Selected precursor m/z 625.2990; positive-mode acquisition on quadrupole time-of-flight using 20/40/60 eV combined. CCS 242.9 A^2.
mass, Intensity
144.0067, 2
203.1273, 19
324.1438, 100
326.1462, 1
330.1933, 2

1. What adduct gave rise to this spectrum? [2M+Na]+
2. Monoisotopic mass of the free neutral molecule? 301.1539
3. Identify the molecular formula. C15H19N5O2
4. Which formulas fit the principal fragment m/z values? 324.1438 C15H19N5NaO2+
5. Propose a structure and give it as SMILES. CCn1cnnc1C1CCN(C(=O)c2cccnc2O)CC1
